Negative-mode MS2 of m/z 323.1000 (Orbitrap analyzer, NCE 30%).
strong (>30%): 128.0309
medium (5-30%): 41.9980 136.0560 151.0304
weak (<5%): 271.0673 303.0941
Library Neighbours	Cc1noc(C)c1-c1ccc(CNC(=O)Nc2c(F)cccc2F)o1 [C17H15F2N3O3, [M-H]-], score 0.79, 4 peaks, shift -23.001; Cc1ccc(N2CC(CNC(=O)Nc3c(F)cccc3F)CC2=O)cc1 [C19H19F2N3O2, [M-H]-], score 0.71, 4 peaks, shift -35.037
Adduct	[M-H]-
Neutral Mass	324.1086
Formula	C16H15F3N2O2
Smiles	COC(CNC(=O)Nc1c(F)cccc1F)c1cccc(F)c1
